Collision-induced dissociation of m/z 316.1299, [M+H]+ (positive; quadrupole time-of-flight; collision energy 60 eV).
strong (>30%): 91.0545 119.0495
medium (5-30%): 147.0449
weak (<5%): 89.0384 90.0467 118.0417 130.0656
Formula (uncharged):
C16H17N3O4
Molecular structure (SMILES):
c1cc2c(cc1C(=O)NC1COCC1Oc1cn[nH]c1)COC2
